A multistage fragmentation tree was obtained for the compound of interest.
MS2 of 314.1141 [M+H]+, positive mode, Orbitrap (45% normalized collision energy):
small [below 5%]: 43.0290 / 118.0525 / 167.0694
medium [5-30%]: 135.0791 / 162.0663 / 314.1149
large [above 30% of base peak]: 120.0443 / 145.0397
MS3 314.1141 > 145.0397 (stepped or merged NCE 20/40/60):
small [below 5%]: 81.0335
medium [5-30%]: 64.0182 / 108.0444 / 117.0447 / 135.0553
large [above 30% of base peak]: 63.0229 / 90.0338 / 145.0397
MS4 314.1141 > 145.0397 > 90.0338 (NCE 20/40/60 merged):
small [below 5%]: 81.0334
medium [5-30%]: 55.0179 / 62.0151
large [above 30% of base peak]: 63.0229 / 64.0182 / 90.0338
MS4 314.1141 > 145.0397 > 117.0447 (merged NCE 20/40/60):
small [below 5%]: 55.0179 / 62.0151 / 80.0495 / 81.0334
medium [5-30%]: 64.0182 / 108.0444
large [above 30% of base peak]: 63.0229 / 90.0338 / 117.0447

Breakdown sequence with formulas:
C16H16N3O4+ -(C8H11NO3)-> C8H5N2O+ -(C2HNO)-> C6H4N+
C16H16N3O4+ -(C8H11NO3)-> C8H5N2O+ -(CO)-> C7H5N2+
formula: C16H15N3O4
class: Phenylpropanoids and polyketides / Depsides and depsidones
smiles: NC(N)=Nc1ccc(C(=O)Oc2ccc(CC(=O)O)cc2)cc1
